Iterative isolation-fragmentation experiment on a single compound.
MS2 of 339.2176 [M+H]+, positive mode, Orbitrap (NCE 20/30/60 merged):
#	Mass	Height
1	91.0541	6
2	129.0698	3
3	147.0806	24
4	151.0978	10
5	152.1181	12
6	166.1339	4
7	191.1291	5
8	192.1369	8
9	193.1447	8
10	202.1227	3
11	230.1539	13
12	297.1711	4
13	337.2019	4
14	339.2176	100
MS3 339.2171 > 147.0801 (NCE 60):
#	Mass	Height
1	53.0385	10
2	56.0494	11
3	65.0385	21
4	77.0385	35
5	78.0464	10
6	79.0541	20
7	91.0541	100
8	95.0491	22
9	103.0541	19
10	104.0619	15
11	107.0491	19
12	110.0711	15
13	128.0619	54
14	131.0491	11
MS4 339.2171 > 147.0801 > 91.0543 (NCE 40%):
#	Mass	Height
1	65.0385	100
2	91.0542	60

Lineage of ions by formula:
C20H27N4O+ -(C10H16N4)-> C10H11O+ -(C3H4O)-> C7H7+
{"formula": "C20H26N4O", "smiles": "Cc1nc(N2CCCC2)nc(C)c1NC(=O)CCCc1ccccc1"}
